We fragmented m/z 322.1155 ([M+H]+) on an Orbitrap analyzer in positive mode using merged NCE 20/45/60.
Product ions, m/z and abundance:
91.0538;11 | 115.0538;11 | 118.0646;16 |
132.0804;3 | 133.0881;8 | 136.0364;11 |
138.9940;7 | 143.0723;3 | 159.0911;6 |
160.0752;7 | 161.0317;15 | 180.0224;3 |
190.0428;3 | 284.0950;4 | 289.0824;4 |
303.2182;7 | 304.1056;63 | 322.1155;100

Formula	C16H14F3N3O
Smiles	Cc1nc(C(=O)N2c3ccccc3CC2C)cc(C(F)(F)F)n1
